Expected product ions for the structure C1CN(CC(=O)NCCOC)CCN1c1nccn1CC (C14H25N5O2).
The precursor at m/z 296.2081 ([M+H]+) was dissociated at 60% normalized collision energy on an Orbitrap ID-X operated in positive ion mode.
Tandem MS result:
"112.086","100"
"82.065","54"
"136.087","42"
"138.102","38"
"110.071","16"
"80.049","13"
"124.086","11"
"70.065","10"
"84.055","9"
"108.055","9"
"193.144","7"
"56.049","5"
"97.076","3"
"150.102","3"
"69.044","3"
"152.105","2"
"55.054","2"
"162.102","2"
"67.041","2"
"164.118","2"
